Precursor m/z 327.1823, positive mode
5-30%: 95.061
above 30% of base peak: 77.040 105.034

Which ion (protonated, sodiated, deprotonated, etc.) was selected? [M+H]+
Mass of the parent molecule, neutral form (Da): 326.1743
Which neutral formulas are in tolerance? C10H24ClFN8O (+1.4 ppm), C9H24FN8O2P (+2.0 ppm), C18H22N4O2 (+2.3 ppm), C15H28F2O3S (+7.1 ppm); 33 CHNOPSFCl formulas within 10 ppm
State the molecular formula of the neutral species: C18H22N4O2
What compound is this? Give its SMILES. Cn1nccc1CNC(=O)C1CCN(C(=O)c2ccccc2)CC1
Instrument: Bruker timsTOF Pro 2
CE: 60 eV
Collision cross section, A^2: 171.6
